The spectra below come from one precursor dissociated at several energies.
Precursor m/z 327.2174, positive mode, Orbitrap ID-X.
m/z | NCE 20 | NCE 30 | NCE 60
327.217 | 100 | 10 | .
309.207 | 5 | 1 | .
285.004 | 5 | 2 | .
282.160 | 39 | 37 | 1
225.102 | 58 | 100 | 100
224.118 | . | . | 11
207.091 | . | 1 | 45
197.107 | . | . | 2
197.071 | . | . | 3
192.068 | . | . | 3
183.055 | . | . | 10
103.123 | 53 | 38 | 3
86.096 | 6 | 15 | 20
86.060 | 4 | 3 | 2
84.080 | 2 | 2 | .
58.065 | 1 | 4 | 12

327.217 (C19H27N4O+) dominates at low energy and 225.102 (C14H13N2O+) at high energy.
adduct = [M+H]+
formula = C19H26N4O
smiles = CN(C)CCCNC(=O)c1ccccc1-c1n[nH]c2c1CCCC2
